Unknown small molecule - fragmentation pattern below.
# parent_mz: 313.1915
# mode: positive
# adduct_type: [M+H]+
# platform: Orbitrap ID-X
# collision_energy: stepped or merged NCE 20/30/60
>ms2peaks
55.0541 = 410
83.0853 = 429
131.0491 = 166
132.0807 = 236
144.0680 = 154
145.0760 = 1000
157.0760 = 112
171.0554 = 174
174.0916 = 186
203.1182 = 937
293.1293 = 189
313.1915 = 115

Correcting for [M+H]+, the parent compound comes out at 313.1915 - 1.0073 = 312.1842 Da.
Considering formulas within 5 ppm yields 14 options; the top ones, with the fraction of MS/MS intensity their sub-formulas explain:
C12H24N8S -0.8 ppm, 56%
C10H26FN6O2P +1.1 ppm, 54%
C19H24N2O2 +1.4 ppm, 95%
C9H22F2N8O2 +2.7 ppm, 56%
C14H25ClN6 +4.2 ppm, 64%
Fragment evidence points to C19H24N2O2; deviation +1.4 ppm, 9 rings plus double bonds.
Fragment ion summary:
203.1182 C12H15N2O+, loss of C7H10O
174.0916 C11H12NO+, loss of C8H13NO
171.0554 C10H7N2O+, loss of C9H18O
145.0760 C9H9N2+, loss of C10H16O2
144.0680 C9H8N2+, loss of C10H17O2
132.0807 C9H10N+, loss of C10H15NO2
131.0491 C9H7O+, loss of C10H18N2O
83.0853 C6H11+, loss of C13H14N2O2
55.0541 C4H7+, loss of C15H18N2O2
Substructures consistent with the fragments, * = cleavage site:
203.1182 *N1CC(=O)N2CCc3ccccc3C2C1
132.0807 *C1c2ccccc2CCN1*
83.0853 *C1CCCCC1
Assigned: Praziquantel / C19H24N2O2 / O=C(C1CCCCC1)N1CC(=O)N2CCc3ccccc3C2C1
